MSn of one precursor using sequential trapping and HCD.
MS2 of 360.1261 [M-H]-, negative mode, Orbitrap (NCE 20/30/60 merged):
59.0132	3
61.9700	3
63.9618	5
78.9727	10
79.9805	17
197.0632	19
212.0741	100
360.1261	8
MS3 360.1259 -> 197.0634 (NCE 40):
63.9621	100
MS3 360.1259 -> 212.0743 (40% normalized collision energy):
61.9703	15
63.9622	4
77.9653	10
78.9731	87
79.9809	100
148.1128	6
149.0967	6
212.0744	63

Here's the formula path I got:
C19H22NO4S- -(C9H9NO2)-> C10H13O2S-
C19H22NO4S- -(C9H8O2)-> C10H14NO2S-
Identify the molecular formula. C19H23NO4S
Tentative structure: CCc1ccc(CC)c(S(=O)(=O)NC(CC(=O)O)c2ccccc2)c1
